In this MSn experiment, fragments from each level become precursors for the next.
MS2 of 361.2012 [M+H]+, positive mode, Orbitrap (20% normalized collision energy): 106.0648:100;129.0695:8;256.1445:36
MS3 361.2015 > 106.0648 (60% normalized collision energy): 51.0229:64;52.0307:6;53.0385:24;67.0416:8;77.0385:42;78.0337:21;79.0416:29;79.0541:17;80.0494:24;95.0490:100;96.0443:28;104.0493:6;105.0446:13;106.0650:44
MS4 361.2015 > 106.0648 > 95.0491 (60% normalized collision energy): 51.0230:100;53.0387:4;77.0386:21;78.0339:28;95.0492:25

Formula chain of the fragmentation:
C22H25N4O+ -(C15H17N3O)-> C7H8N+
1. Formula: C22H24N4O
2. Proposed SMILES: Cc1ccccc1C1(C(=O)Nc2ccn(CCc3ccncc3)n2)CCC1
